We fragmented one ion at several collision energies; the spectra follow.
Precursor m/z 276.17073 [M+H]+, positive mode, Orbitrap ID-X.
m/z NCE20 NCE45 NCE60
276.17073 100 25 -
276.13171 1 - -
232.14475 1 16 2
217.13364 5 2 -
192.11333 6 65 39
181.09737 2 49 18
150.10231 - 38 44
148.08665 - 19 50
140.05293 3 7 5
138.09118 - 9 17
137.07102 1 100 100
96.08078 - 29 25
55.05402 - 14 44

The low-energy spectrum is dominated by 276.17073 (C15H22N3O2+), the high-energy spectrum by 137.07102 (C7H9N2O+).
Formula: C15H21N3O2
Smiles: c1nc(N2CCOCC2)ccc1N(C)C(=O)CC1CC1
